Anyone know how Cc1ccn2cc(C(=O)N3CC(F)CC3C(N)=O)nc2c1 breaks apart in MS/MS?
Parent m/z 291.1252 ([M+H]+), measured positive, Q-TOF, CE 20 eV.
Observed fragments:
159.056	60
177.066	9
246.104	100
274.100	39
291.127	19
